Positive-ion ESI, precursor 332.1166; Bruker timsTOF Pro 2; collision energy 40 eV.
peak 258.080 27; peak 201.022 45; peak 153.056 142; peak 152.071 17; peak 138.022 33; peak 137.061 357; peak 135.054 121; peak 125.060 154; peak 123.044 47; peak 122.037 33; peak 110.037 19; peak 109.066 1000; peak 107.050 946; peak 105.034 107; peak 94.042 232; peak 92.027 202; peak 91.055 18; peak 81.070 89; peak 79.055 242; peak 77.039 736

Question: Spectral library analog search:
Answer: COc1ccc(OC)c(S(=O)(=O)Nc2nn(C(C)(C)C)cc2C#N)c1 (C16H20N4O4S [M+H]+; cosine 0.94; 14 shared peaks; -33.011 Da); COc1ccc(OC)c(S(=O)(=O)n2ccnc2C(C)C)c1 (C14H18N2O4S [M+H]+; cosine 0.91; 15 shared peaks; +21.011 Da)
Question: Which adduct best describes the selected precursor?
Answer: [M+H]+
Question: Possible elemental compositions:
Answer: C14H21NO6S (+1.1 ppm), C10H21NO11 (-6.5 ppm), C14H22ClN3O2S (-8.5 ppm); 60 CHNOPSFCl formulas within 10 ppm
Question: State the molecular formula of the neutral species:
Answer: C14H21NO6S
Question: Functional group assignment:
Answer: ester, methoxy, sulfonamide, benzene ring
Question: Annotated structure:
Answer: CCOC(=O)C(C)N(C)S(=O)(=O)c1cc(OC)ccc1OC
